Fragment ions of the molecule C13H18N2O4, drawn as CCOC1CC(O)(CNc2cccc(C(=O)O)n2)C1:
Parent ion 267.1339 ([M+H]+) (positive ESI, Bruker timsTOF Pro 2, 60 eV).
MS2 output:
Mz = [77.039, 78.035, 103.055, 104.050, 115.042, 117.058, 130.066, 142.053, 145.077, 155.061, 156.069];
intensity = [0.21, 0.11, 0.21, 0.20, 0.17, 0.15, 0.32, 1.00, 0.14, 0.27, 0.21];
annotation = ["C6H5+", "C5H4N+", "", "", "", "", "", "C9H6N2+", "C9H9N2+", "C10H7N2+", "C10H8N2+"]
